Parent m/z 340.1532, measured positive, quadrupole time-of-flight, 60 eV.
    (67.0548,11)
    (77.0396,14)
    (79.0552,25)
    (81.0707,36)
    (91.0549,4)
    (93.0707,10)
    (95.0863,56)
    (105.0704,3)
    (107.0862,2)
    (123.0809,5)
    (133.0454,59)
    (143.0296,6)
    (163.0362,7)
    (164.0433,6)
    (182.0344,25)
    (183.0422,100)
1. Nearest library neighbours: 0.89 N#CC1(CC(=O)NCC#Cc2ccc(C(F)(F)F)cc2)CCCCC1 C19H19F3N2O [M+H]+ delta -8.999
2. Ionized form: [M+H]+
3. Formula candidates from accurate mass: C14H22N5O3P (-0.3 ppm), C8H21F4N7OS (-1.5 ppm), C12H22F5NO4 (-2.9 ppm), C18H20F3NO2 (+3.9 ppm), C15H24F3NO2S (-6.1 ppm); 44 CHNOPSFCl formulas within 10 ppm
4. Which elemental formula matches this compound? C18H20F3NO2
5. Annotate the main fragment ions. 183.0422 C10H6F3+; 182.0344 C10H5F3+; 95.0863 C7H11+; 81.0707 C6H9+; 67.0548 C5H7+
6. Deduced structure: O=C(CC1CCCCC1O)NCC#Cc1ccc(C(F)(F)F)cc1
7. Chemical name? 2-[(1R,2S)-2-hydroxycyclohexyl]-N-{3-[4-(trifluoromethyl)phenyl]prop-2-yn-1-yl}acetamide
